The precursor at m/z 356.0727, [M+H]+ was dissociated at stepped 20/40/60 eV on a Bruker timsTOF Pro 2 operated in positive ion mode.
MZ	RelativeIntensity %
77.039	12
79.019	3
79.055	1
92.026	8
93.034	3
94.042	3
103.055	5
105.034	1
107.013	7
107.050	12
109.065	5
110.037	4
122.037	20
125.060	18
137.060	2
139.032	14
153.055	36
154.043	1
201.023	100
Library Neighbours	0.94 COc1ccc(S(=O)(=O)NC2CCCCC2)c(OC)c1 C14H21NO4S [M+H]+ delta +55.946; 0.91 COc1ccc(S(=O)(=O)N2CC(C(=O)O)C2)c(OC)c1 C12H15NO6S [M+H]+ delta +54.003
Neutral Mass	355.0645
Formula	C16H18ClNO4S
Fragments	201.023 C8H9O4S+; 139.032 C8H8Cl+; 125.060 C7H9O2+; 107.050 C7H7O+; 77.039 C6H5+
Diagnostic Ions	77.039 = phenyl
Smiles	COc1ccc(S(=O)(=O)NCCc2ccc(Cl)cc2)c(OC)c1
